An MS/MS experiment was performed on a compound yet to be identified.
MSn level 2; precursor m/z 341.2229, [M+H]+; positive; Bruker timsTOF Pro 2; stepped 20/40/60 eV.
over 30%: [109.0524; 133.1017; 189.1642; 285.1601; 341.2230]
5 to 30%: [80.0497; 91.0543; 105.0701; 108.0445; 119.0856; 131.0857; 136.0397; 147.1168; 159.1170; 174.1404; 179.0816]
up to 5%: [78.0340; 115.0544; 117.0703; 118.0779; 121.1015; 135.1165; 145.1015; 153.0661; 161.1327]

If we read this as [M+H]+, the neutral should be 341.2229 - 1.0073 = 340.2156 Da.
Note: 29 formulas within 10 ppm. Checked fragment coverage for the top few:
C21H28N2O2 +1.6 ppm, 99%
C18H29FN2O3 -1.8 ppm, 79%
C14H25FN8O +6.1 ppm, 75%
C18H32N2O2S -8.3 ppm, 79%
Scoring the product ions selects C21H28N2O2 (mass error +1.6 ppm, RDBE 9).
Can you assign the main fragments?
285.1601 C17H21N2O2+, loss of butene (C4H8)
189.1642 C14H21+, loss of C7H8N2O2
174.1404 C13H18+, loss of C8H11N2O2
159.1170 C12H15+, loss of C9H14N2O2
136.0397 C7H6NO2+, loss of C14H23N
133.1017 C10H13+, loss of C11H16N2O2
131.0857 C10H11+, loss of C11H18N2O2
109.0524 C6H7NO+, loss of C15H22NO
105.0701 C8H9+, loss of C13H20N2O2
Explained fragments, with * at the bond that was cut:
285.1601 *c1cc(C)c(CCNC(=O)c2ccn(C)c(=O)c2)c(C)c1
189.1642 *CCc1c(C)cc(C(C)(C)C)cc1C
174.1404 *Cc1c(C)cc(C(C)(C)C)cc1C
159.1170 *c1c(C)cc(C(C)(C)C)cc1C
Conclusion: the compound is Cc1cc(C(C)(C)C)cc(C)c1CCNC(=O)c1ccn(C)c(=O)c1, formula C21H28N2O2.
